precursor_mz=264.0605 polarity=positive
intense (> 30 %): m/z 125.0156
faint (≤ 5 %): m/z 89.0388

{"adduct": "[M+H]+", "formula": "C14H14ClNS", "precursor_ion": "C14H15ClNS+", "fragments": "125.0156 C7H6Cl+", "class": "Organoheterocyclic compounds > Thienopyridines", "smiles": "Clc1ccccc1CN1CCc2sccc2C1", "name": "ticlopidine", "instrument": "Orbitrap ID-X", "collision_energy": "NCE 60%"}
